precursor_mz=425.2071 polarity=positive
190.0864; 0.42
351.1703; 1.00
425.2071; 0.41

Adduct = [M+H]+
Neutral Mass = 424.1998
Formula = C24H28N2O5
Fragments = 351.1703 C21H23N2O3+; 190.0864 C11H12NO2+
Name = benazepril
Smiles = CCOC(=O)C(CCc1ccccc1)NC1CCc2ccccc2N(CC(=O)O)C1=O
Instrument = Orbitrap ID-X
Collision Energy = 20% (normalized)
